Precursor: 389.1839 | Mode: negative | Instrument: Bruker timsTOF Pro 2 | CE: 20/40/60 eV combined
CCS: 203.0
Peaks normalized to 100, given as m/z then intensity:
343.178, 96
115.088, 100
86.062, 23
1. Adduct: [M+HCOO]-
2. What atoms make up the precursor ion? C19H25N4O5-
3. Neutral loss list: CH2O2 (formic acid from the adduct) to 343.178
4. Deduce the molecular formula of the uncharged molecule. C18H24N4O3
5. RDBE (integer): 9
6. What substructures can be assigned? amide; urea; benzene ring
7. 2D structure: Cc1ccc(-c2nc(CCNC(=O)NCC(C)(C)C(N)=O)co2)cc1
